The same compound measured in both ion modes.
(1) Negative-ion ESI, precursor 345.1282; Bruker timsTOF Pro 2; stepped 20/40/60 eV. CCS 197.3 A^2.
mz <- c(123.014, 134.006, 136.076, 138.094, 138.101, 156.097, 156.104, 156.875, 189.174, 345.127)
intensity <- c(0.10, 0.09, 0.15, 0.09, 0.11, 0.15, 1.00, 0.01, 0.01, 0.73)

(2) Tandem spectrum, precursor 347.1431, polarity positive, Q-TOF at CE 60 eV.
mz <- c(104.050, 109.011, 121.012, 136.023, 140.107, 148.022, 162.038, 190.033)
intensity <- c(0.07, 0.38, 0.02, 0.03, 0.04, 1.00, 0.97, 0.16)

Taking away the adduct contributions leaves 346.1355 from 345.1282 as [M-H]-, 346.1358 from 347.1431 as [M+H]+.
Which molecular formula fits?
C18H22N2O3S
Can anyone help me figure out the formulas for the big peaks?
from the [M+H]+ precursor, 190.033 C10H8NOS+; 162.038 C9H8NS+; 148.022 C8H6NS+; 140.107 C8H14NO+; 104.050 C7H6N+
In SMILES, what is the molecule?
c1(CCC(=O)N2CCCCC2CCC(=O)O)nc2ccccc2s1
